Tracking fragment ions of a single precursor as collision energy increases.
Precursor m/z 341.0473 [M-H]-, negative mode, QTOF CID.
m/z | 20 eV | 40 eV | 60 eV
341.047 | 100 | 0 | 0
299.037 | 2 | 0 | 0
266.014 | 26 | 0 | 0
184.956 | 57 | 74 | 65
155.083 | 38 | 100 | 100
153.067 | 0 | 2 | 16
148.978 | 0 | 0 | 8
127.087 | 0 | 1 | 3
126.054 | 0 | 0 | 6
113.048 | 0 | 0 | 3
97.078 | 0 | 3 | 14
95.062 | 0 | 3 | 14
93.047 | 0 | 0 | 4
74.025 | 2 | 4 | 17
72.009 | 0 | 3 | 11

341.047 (C15H15Cl2N2O3-) rules the low-energy spectrum, and 155.083 (C7H11N2O2-) rules the high-energy one.
Annotate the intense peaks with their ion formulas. 266.014 C13H10Cl2NO-, 184.956 C8H3Cl2O-, 155.083 C7H11N2O2-, 153.067 C7H9N2O2-, 97.078 C5H9N2-, 95.062 C5H7N2-, 74.025 C2H4NO2-, 72.009 C2H2NO2-. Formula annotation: C15H16Cl2N2O3. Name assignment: 6-[2-(3,4-dichlorophenyl)acetyl]-octahydro-2H-pyrido[4,3-b][1,4]oxazin-3-one. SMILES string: O=C1COC2CCN(C(=O)Cc3ccc(Cl)c(Cl)c3)CC2N1.
